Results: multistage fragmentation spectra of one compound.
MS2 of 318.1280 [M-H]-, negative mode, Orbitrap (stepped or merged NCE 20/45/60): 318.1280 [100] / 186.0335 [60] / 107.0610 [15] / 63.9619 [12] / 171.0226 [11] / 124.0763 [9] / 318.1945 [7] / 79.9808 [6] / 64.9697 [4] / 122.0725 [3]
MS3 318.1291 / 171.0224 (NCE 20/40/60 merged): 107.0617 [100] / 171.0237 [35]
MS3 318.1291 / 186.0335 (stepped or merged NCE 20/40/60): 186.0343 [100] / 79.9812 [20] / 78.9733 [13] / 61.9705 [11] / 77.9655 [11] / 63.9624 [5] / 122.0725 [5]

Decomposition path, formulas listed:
C16H20N3O2S-, minus C10H13N gives C6H7N2O2S-
C16H20N3O2S-, minus C10H12 gives C6H8N3O2S-
Formula	C16H21N3O2S
Smiles	Cc1cc(S(=O)(=O)NC(C)CCc2ccccc2)cnc1N
